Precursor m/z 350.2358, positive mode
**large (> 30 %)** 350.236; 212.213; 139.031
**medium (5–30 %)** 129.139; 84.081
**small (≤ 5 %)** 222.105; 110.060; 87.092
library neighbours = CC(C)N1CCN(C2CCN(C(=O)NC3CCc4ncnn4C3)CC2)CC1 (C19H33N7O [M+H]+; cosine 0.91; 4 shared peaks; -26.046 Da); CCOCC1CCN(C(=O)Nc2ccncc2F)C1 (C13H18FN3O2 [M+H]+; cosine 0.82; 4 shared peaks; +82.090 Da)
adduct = [M+H]+
neutral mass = 349.2278
candidate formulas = C18H28FN5O (+2.1 ppm), C18H36FNS2 (+3.4 ppm), C19H37Cl2N (-5.1 ppm), C21H27N5 (+5.4 ppm), C17H32FNO5 (+5.9 ppm); 17 CHNOPSFCl formulas within 10 ppm
formula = C18H28FN5O
fragments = 212.213 C12H26N3+; 139.031 C6H4FN2O+; 129.139 C7H17N2+; 87.092 C4H11N2+; 84.081 C5H10N+
diagnostic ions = 84.081 = tetrahydropyridinium (piperidine type)
smiles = CC(C)N1CCN(C2CCN(C(=O)Nc3ccncc3F)CC2)CC1
instrument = Bruker timsTOF Pro 2
collision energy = stepped 20/40/60 eV
ccs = 174.1
